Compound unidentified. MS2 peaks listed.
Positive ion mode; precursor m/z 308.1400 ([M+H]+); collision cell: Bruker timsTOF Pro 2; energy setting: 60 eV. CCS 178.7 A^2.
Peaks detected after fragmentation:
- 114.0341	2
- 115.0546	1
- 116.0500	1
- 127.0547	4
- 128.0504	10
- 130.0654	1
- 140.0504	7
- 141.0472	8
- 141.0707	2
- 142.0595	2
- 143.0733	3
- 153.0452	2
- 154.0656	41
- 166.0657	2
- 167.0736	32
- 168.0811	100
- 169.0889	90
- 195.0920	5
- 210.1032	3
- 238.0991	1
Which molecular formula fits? C18H17N3O2
Structure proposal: c1ccc2c(-c3nc(C4CCOC4)no3)cc(C3CC3)nc2c1
Which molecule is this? 2-cyclopropyl-4-[3-(oxolan-3-yl)-1,2,4-oxadiazol-5-yl]quinoline
